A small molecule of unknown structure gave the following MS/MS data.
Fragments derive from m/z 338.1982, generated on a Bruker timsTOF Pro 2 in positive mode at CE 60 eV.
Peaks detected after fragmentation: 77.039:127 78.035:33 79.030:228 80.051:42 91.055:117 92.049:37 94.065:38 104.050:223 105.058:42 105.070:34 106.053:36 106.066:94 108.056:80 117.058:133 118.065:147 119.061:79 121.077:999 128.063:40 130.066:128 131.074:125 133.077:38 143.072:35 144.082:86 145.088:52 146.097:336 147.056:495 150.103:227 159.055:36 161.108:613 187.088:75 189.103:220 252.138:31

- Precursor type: [M+H]+
- Determine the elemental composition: C19H23N5O
- Structure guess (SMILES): O=C(Nc1cccc(N2CCCC2)c1)c1cc(N2CCCC2)ncn1
